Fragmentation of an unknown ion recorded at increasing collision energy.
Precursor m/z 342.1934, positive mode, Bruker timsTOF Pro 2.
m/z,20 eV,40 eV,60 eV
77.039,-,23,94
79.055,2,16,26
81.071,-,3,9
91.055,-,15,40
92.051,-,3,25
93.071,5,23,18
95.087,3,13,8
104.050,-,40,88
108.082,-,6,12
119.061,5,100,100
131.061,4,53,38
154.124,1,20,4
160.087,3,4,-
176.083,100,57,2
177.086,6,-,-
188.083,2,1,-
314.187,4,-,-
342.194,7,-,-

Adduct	[M+H]+
Formula	C18H23N5O2
Smiles	O=C(Cn1nnnc1-c1ccccc1)NCC1CCOC2(CCC2)C1
